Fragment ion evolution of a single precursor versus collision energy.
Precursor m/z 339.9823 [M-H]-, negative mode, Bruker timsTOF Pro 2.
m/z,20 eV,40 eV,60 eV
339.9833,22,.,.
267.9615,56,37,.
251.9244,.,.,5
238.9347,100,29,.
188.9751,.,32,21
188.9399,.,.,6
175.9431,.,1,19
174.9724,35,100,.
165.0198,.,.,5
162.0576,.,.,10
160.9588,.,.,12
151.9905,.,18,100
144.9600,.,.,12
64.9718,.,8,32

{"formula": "C11H13Cl2NO5S", "smiles": "OC(=O)C(C)N(C)S(=O)(=O)c1ccc(OC)c(Cl)c1Cl"}
